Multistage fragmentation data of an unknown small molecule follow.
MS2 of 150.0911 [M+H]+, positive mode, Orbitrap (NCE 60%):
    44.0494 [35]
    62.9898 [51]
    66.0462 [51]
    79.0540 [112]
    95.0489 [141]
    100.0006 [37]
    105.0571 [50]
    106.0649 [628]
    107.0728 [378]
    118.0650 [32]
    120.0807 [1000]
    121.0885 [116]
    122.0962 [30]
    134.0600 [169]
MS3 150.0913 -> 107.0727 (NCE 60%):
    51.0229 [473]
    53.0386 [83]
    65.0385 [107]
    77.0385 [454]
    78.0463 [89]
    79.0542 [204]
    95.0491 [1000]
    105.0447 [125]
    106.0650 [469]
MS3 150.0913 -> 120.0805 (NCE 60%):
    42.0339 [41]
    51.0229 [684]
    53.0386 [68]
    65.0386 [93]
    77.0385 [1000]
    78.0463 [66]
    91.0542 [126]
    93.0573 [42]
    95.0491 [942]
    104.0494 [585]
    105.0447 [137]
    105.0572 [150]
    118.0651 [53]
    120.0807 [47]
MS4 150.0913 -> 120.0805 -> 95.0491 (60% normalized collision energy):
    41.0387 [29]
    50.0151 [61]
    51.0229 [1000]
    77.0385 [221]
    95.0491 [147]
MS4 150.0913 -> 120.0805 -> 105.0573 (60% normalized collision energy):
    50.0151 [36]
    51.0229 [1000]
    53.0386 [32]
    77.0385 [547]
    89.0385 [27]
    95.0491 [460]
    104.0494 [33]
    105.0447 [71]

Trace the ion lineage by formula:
C9H12NO+ -(C2H3O)-> C7H9N+
C9H12NO+ -(CH2O)-> C8H10N+ -(CH3)-> C7H7N+
1. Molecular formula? C9H11NO
2. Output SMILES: c1(N(C)C)ccc(C=O)cc1
3. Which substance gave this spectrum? 4-(DIMETHYLAMINO)BENZALDEHYDE
